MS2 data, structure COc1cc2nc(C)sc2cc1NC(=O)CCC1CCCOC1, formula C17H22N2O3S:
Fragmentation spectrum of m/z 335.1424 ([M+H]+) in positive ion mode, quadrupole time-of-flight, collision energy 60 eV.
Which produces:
**High (over 30%)** 180.0357 [C8H8N2OS+]; 207.0228
**Mid (5 to 30%)** 111.0139; 139.0094; 149.0299 [C8H7NS+]; 151.0329 [C7H7N2S+]; 152.0404 [C7H8N2S+]; 164.0170 [C8H6NOS+]; 165.9962; 179.0290 [C8H7N2OS+]; 193.0439 [C9H9N2OS+]; 195.0592 [C9H11N2OS+]
CCS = 186.9
